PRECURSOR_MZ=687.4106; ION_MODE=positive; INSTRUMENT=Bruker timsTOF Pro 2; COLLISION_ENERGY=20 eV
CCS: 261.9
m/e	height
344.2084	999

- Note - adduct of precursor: [2M+H]+
- Write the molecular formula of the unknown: C18H25N5O2
